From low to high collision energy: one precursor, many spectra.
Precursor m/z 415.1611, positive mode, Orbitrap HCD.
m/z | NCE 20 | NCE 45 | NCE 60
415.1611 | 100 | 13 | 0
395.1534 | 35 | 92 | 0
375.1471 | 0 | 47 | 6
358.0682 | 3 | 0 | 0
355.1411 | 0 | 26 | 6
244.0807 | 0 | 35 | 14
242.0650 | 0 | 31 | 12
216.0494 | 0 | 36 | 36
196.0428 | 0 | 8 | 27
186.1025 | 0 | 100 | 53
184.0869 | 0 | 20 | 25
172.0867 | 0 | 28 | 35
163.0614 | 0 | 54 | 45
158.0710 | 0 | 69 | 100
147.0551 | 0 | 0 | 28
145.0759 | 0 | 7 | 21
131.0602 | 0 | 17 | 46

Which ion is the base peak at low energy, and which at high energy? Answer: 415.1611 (C19H18F3N8+) and 158.0710 (C9H8N3+), respectively.
1. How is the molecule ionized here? [M+H]+
2. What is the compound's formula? C19H17F3N8
3. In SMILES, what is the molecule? C1CN(c2cnc3ccccc3n2)CCN(c2ccc3nnc(C(F)(F)F)n3n2)C1
